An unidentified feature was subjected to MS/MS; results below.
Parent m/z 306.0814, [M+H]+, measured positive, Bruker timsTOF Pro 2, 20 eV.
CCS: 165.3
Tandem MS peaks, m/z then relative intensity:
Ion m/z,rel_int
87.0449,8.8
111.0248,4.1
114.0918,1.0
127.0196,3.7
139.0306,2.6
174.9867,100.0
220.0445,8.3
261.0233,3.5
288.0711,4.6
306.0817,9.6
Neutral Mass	305.0733
Fragments	288.0711 C12H15FNO4S+, 261.0233 C10H10FO5S+, 220.0445 C8H11FNO3S+, 174.9867 C6H4FO3S+, 111.0248 C6H4FO+, 87.0449 C4H7O2+
Formula	C12H16FNO5S
Smiles	CN(C)S(=O)(=O)c1ccc(OCCCC(=O)O)c(F)c1
